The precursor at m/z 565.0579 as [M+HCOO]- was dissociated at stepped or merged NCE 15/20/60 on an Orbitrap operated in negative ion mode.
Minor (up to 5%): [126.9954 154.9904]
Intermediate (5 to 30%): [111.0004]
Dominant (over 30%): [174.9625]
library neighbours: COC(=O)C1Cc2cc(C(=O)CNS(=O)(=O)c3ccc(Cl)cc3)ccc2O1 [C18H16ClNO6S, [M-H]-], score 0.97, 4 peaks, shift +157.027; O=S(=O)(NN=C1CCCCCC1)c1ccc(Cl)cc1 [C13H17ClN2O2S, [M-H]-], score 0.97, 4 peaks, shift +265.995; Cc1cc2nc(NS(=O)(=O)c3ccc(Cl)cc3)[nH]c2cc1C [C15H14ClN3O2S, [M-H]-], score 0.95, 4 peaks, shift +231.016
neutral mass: 520.0595
formula: C20H17ClF4N4O4S
fragments: 174.9625 C6H4ClO2S-, 111.0004 C6H4Cl-
groups: amide; sulfonamide; benzene ring; trifluoromethyl; aryl fluoride; aryl chloride
smiles: NC(=O)C(CCC(F)(F)F)N(Cc1ccc(-c2ncon2)cc1F)S(=O)(=O)c1ccc(Cl)cc1
name: Avagacestat
